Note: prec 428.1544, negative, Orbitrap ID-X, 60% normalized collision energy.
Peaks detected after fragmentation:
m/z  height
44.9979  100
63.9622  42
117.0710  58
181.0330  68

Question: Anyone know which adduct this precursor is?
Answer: [M+HCOO]-
Question: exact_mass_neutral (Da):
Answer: 383.1555
Question: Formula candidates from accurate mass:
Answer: C15H25N7OS2 (0.0 ppm), C15H31ClN3O2PS (-0.3 ppm), C22H25NO3S (+1.8 ppm), C17H20F3N5O2 (-1.9 ppm); 45 CHNOPSFCl formulas within 5 ppm
Question: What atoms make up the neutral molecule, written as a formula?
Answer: C22H25NO3S
Question: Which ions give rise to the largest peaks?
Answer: 181.0330 C9H9O2S-, 117.0710 C9H9-, 63.9622 O2S-
Question: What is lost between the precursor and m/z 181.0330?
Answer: C14H17NO3
Question: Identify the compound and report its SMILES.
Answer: Cc1cccc(C2(NC(=O)C3CCS(=O)(=O)c4ccccc43)CCCC2)c1
Question: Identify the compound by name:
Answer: N-[1-(3-methylphenyl)cyclopentyl]-1,1-dioxo-3,4-dihydro-2H-1lambda6-benzothiopyran-4-carboxamide
